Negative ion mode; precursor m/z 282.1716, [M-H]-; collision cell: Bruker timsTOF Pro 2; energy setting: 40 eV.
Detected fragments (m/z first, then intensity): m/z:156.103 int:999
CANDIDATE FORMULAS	C15H25NO4 (+1.8 ppm), C10H26ClN5O2 (+4.9 ppm), C16H26FNS (+6.6 ppm), C8H22FN7O3 (+7.3 ppm), C15H26ClN3 (-9.4 ppm); 11 CHNOPSFCl formulas within 10 ppm
FORMULA	C15H25NO4
FRAGMENTS	156.103 C8H14NO2-
SMILES	O=C(O)CCC1CCCN(C(=O)CC2CCCCO2)C1
